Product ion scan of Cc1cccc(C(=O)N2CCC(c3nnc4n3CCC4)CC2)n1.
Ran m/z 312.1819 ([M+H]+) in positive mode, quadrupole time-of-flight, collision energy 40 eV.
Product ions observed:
**Abundant [> 30 %]** 92.0503 [C6H6N+]
**Less abundant [5–30 %]** 312.1828 [C17H22N5O+],110.0720 [C5H8N3+],120.0450 [C7H6NO+]
**Low abundance [≤ 5 %]** 191.1297 [C10H15N4+],176.1188 [C10H14N3+],82.0660 [C5H8N+],110.0608 [C6H8NO+]
Collision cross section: 171.9
